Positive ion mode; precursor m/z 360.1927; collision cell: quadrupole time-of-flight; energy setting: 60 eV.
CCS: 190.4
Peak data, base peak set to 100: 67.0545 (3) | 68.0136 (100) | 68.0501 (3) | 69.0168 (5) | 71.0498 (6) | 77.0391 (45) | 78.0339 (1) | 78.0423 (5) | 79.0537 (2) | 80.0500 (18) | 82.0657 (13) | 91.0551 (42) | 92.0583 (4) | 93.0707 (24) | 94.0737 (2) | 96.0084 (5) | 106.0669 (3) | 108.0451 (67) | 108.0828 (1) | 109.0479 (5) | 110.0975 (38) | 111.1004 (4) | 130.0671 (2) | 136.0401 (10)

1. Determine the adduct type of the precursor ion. [M+H]+
2. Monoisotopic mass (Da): 359.1845
3. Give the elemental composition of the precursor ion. C19H26N3O4+
4. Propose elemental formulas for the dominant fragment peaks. 110.0975 C7H12N+, 108.0451 C6H6NO+, 91.0551 C7H7+, 77.0391 C6H5+, 68.0136 C3H2NO+
5. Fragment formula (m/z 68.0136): C3H2NO+
6. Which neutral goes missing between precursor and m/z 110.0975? C12H14N2O4
7. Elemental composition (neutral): C19H25N3O4
8. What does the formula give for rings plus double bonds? 9
9. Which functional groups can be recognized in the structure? amide; methoxy; piperidine; pyrrolidine
10. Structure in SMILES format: C1CC2CC(NC(=O)C3(OC)CC3)CC1N2C(=O)c1conc1C1CC1
